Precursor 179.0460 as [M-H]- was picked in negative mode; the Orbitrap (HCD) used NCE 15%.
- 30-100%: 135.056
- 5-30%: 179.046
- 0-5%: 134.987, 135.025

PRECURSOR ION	C8H7N2O3-
FRAGMENTS	135.056 C7H7N2O-
NEUTRAL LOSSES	CO2 (carbon dioxide) to 135.056
FORMULA	C8H8N2O3
SMILES	CNC(=O)c1ccc(C(=O)O)cn1
NAME	6-(methylcarbamoyl)pyridine-3-carboxylic acid
